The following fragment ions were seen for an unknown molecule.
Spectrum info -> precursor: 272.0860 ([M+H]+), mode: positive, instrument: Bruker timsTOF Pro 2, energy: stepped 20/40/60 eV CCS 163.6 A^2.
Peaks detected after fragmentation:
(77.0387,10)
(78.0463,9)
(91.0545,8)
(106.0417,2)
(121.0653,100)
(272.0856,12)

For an [M+H]+ ion, the uncharged species has mass 272.0860 - 1.0073 = 271.0787 Da.
Of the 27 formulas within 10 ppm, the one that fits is C14H13N3OS (+2.9 ppm, RDBE 10).
Peak-by-peak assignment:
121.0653 C8H9O+, loss of C6H5N3S; methoxybenzyl
91.0545 C7H7+, loss of C7H7N3OS; benzyl/tropylium
78.0463 C6H6+, loss of C8H8N3OS
77.0387 C6H5+, loss of C8H9N3OS; phenyl
Observed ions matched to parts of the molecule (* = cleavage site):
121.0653 *Cc1ccc(OC)cc1
91.0545 *Cc1ccc(*)cc1
78.0463 *c1ccc(*)cc1
77.0387 *c1ccc(*)cc1
These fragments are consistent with N-[(4-methoxyphenyl)methyl]thieno[3,2-d]pyrimidin-4-amine, C14H13N3OS (c1cc2ncnc(NCc3ccc(OC)cc3)c2s1).
